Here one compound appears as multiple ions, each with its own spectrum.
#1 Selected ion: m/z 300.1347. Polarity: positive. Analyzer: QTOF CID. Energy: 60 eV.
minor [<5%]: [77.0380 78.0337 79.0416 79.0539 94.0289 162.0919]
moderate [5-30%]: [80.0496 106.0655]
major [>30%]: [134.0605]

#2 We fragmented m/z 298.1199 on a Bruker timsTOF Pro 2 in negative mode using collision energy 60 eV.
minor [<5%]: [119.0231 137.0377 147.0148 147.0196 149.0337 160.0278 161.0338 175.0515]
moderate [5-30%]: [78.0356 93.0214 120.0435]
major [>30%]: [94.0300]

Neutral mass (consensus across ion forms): 299.1274 from 300.1347 as [M+H]+; 299.1272 from 298.1199 as [M-H]-
formula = C16H17N3O3
fragments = from the [M+H]+ precursor, 134.0605 C8H8NO+; 106.0655 C7H8N+; 80.0496 C5H6N+; 79.0416 C5H5N+
smiles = c1cnccc1C1OCCCC1NC(=O)c1cncc(O)c1
